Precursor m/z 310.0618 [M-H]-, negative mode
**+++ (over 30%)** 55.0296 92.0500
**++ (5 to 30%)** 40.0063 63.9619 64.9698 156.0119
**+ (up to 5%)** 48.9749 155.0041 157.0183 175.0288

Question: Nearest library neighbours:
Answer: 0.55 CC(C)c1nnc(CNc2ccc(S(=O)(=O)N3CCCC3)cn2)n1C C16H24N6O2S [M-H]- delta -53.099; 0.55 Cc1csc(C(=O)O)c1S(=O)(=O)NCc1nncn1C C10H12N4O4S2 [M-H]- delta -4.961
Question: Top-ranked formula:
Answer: C11H13N5O4S
Question: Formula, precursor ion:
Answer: C11H12N5O4S-
Question: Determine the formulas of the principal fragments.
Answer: 175.0288 C4H7N4O2S-, 157.0183 C4H5N4OS-, 156.0119 C6H6NO2S-, 92.0500 C6H6N-, 64.9698 HO2S-, 63.9619 O2S-
Question: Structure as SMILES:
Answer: Cc1ncc(S(=O)(=O)NCc2nncn2C)cc1C(=O)O
Question: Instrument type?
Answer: Orbitrap ID-X
Question: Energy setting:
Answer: NCE 60%
